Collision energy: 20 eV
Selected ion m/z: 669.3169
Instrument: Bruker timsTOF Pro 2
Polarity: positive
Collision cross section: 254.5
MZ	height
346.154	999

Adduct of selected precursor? [2M+Na]+
State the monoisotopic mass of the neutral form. 323.1634
Write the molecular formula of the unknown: C19H21N3O2
